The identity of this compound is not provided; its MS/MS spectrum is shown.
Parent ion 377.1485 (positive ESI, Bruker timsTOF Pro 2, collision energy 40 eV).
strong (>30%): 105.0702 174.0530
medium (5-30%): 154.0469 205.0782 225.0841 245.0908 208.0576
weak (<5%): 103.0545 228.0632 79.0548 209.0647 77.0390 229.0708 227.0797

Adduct [M+H]+ -> M = 377.1485 - 1.0073 = 376.1412 Da
Of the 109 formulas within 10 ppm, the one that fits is C20H19F3N2O2 (+3.6 ppm, RDBE 11).
Can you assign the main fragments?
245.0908 C11H12F3N2O+, loss of C9H8O
228.0632 C11H9F3NO+, loss of C9H11NO
209.0647 C11H9F2NO+, loss of C9H11FNO
174.0530 C8H7F3N+, loss of C12H13NO2
154.0469 C8H6F2N+, loss of C12H14FNO2
105.0702 C8H9+, loss of C12H11F3N2O2
103.0545 C8H7+, loss of C12H13F3N2O2
77.0390 C6H5+, loss of C14H15F3N2O2; phenyl
Substructure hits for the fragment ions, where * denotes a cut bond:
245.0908 *NC1CCN(c2ccccc2C(F)(F)F)C1=O
228.0632 *C1CCN(c2ccccc2C(F)(F)F)C1=O
174.0530 *CN(*)c1ccccc1C(F)(F)F
105.0702 *C(C)c1ccccc1
Note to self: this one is CC(C(=O)NC1CCN(c2ccccc2C(F)(F)F)C1=O)c1ccccc1, C20H19F3N2O2.
